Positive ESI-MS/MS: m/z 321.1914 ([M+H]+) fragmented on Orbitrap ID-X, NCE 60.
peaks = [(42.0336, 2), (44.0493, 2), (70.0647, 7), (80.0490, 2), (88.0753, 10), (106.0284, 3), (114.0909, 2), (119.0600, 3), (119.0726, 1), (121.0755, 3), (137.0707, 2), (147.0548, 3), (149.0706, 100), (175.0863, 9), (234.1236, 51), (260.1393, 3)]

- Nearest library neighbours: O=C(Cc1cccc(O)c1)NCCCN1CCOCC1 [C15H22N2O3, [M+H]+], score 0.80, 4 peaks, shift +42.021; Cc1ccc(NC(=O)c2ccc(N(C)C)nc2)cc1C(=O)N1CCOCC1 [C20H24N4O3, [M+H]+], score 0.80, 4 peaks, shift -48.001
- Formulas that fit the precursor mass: C11H25ClN8O (+0.4 ppm), C10H25N8O2P (+1.0 ppm), C16H24N4O3 (-2.2 ppm), C16H27ClF2N2 (+3.2 ppm), C9H24N10OS (-4.4 ppm); 10 CHNOPSFCl formulas within 5 ppm
- Proposed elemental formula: C16H24N4O3
- Annotate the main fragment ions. 260.1393 C14H18N3O2+; 234.1236 C12H16N3O2+; 175.0863 C10H11N2O+; 149.0706 C8H9N2O+; 121.0755 C7H9N2+; 119.0600 C7H7N2+; 88.0753 C4H10NO+; 70.0647 C4H8N+
- Structure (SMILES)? O=C(c1ccc(N2CCN(CCO)CC2)nc1)N1CCOCC1
